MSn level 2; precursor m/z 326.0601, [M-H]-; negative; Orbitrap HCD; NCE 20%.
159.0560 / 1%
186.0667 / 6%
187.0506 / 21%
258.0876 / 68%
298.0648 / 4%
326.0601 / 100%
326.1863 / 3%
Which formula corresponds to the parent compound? C16H13N3O3S. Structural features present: amide, benzene ring, thiophene, pyrazole. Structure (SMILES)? O=C(NCc1ccsc1)c1cc(-c2ccc3c(c2)OCO3)n[nH]1.
